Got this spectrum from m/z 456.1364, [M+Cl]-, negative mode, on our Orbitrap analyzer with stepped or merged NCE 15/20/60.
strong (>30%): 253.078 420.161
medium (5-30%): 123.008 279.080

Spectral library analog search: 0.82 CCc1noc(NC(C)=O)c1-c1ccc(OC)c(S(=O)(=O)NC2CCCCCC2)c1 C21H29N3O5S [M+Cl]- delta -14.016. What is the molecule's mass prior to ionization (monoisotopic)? 421.1671. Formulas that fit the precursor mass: C20H27N3O5S (-0.3 ppm), C19H29ClFNO6 (+0.6 ppm), C14H28N7O4PS (+2.1 ppm), C16H26F2N5O4P (-4.9 ppm), C16H20F5N7O (+4.9 ppm); 76 CHNOPSFCl formulas within 5 ppm. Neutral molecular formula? C20H27N3O5S. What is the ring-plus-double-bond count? 9. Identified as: N-(3-ETHYL-4-{4-METHOXY-3-[(4-METHYLPIPERIDIN-1-YL)SULFONYL]PHENYL}-1,2-OXAZOL-5-YL)ACETAMIDE. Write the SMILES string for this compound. CCc1noc(NC(C)=O)c1-c1ccc(OC)c(S(=O)(=O)N2CCC(C)CC2)c1.
